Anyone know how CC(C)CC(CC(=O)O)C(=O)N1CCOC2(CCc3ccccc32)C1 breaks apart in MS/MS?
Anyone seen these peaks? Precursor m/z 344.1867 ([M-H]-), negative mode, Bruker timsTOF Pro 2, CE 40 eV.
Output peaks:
peakList:
  69.0349: 12.7  # C4H5O-
  83.0873: 12.4  # C6H11-
  98.0013: 48.3  # C4H2O3-
  103.0557: 2.8  # C8H7-
  111.0815: 67.1  # C7H11O-
  129.0925: 100.0  # C7H13O2-
  131.0499: 27.5  # C9H7O-
  133.0682: 7.6
  145.0662: 29.3  # C10H9O-
  154.0875: 3.1  # C8H12NO2-
  155.0714: 77.6  # C8H11O3-
  158.0962: 5.8  # C11H12N-
CCS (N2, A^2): 186.7
